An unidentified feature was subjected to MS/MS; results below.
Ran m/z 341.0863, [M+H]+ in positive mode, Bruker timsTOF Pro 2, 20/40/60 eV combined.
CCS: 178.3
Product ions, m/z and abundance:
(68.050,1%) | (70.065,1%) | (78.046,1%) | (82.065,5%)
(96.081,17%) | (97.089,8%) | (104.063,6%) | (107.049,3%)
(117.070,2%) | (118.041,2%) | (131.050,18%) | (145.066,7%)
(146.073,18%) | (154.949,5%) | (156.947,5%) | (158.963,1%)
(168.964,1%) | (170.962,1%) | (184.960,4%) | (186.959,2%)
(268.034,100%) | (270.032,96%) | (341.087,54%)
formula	C15H21BrN2O2
smiles	CNC(=O)CCN1CCC(Oc2cccc(Br)c2)CC1
